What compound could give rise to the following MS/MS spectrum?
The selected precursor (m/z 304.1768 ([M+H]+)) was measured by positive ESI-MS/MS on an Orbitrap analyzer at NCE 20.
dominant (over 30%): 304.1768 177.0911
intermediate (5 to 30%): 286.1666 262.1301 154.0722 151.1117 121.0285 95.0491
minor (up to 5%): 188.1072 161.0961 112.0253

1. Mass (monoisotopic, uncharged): 303.1695
2. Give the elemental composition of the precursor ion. C15H22N5O2+
3. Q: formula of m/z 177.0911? C11H13O2+
4. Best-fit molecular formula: C15H21N5O2
5. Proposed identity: 4-butoxy-N-(2-propyl-2H-tetrazol-5-yl)benzamide
6. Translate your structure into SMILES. CCCCOc1ccc(C(=O)Nc2nnn(CCC)n2)cc1
